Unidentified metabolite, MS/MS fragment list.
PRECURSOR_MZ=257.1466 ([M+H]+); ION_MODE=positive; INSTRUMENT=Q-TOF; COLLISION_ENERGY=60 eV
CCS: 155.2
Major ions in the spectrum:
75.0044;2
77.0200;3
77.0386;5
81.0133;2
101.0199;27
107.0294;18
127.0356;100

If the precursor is [M+H]+, then M = 257.1466 - 1.0073 = 256.1393 Da.
Neutral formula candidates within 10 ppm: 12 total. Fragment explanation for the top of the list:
C8H16N8O2 -1.2 ppm, 85%
C13H18F2N2O +2.4 ppm, 100%
C7H20N4O6 +4.1 ppm, 63%
C6H15F3N8 +8.4 ppm, 78%
m/z 107.0294: C7H4F+ (C13H18F2N2O); unassigned (C8H16N8O2).
Formula C13H18F2N2O matches the most product ion signal (+2.4 ppm, 5 rings plus double bonds).
Observed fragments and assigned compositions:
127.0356 C7H5F2+, loss of C6H14N2O
107.0294 C7H4F+, loss of C6H15FN2O
77.0386 C6H5+, loss of C7H14F2N2O; phenyl
Name: (2S)-2-{[(2,3-difluorophenyl)methyl]amino}-3,3-dimethylbutanamide; Formula: C13H18F2N2O; SMILES: CC(C)(C)C(NCc1cccc(F)c1F)C(N)=O
